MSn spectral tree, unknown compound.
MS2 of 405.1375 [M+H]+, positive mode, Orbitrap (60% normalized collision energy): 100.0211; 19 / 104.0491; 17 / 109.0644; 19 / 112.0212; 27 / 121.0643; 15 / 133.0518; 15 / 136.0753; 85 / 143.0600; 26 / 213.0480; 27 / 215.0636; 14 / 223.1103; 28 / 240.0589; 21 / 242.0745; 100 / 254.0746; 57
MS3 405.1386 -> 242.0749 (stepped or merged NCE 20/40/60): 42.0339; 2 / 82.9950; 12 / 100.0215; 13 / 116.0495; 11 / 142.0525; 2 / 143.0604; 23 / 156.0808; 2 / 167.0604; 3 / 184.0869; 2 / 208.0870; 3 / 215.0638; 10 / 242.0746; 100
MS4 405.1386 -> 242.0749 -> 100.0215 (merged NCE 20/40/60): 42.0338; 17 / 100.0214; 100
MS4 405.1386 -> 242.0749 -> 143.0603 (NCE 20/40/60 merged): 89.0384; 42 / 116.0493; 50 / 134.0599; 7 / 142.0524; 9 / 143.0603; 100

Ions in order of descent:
C22H21N4O2S+ -(C9H9NO2)-> C13H12N3S+
1. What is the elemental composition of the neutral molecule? C22H20N4O2S
2. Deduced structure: COc1ccc(NC(=O)CSc2cc(C)nc3c(-c4ccccc4)cnn23)cc1
